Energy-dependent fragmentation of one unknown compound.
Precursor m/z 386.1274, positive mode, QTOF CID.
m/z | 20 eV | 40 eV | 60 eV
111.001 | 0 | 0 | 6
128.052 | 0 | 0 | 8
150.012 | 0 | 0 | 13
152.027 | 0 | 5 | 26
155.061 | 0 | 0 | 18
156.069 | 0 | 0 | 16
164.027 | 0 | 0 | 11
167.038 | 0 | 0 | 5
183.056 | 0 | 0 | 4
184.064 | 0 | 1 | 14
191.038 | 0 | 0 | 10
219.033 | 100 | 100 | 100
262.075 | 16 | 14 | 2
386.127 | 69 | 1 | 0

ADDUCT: [M+H]+
FORMULA: C20H20ClN3O3
SMILES: Cc1ccc(C2COCCN2C(=O)c2cnn(-c3ccccc3Cl)c2C)o1
